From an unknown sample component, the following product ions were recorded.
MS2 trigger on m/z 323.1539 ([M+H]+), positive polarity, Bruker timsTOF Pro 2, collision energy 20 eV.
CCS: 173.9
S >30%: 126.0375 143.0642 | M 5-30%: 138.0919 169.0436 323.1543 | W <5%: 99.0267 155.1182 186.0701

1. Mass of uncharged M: 322.1463
2. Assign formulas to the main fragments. 186.0701 C7H12N3OS+; 169.0436 C7H9N2OS+; 143.0642 C6H11N2S+; 138.0919 C8H12NO+; 126.0375 C6H8NS+
3. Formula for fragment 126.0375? C6H8NS+
4. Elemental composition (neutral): C15H22N4O2S
5. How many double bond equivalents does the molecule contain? 7
6. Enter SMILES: CCc1cnc(CNC(=O)NC23CCCCC2NC(=O)C3)s1
